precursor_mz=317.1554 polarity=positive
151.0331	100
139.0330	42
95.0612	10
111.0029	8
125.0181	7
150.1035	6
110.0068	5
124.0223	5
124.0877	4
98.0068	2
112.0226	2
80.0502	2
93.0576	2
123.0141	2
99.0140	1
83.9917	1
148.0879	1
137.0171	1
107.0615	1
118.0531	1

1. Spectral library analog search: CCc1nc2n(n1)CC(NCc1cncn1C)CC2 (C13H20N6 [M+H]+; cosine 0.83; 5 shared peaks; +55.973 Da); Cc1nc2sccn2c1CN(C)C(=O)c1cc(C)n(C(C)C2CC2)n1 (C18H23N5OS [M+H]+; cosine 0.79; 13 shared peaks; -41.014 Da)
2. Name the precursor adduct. [M+H]+
3. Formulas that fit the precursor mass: C15H20N6S (+3.5 ppm), C9H22F2N6O2S (-3.7 ppm), C13H22FN4O2P (+5.3 ppm), C14H24N2O4S (+7.7 ppm); 41 CHNOPSFCl formulas within 10 ppm
4. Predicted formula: C15H20N6S
5. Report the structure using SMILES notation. CCc1nc2n(n1)CC(NCc1c(C)nc3sccn13)CC2
6. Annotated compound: 2-ethyl-N-({6-methylimidazo[2,1-b][1,3]thiazol-5-yl}methyl)-5H,6H,7H,8H-[1,2,4]triazolo[1,5-a]pyridin-6-amine
7. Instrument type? Bruker timsTOF Pro 2
8. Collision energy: 60 eV
9. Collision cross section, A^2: 167.7
